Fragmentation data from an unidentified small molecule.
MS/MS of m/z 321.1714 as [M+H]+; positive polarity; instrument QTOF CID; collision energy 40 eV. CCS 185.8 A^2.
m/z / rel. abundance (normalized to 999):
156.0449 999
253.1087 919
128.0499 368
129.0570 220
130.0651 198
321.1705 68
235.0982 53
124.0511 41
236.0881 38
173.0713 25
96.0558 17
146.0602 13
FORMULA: C19H20N4O
SMILES: c12ccccc1c(C(=O)Nc1cnn(C3CCCC3)c1C)cnc2
NAME: N-(1-cyclopentyl-5-methyl-1H-pyrazol-4-yl)isoquinoline-4-carboxamide
